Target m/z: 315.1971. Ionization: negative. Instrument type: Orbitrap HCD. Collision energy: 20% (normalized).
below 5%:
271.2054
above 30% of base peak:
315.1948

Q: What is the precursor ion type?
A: [M-H]-
Q: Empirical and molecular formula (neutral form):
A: C20H28O3
Q: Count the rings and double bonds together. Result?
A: 7
Q: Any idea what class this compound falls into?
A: Prenol lipids / Diterpenoids
Q: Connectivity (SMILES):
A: C=CC1(C)CC2CCC3C(C)(C(=O)O)CCCC3(C)C2=CC1=O
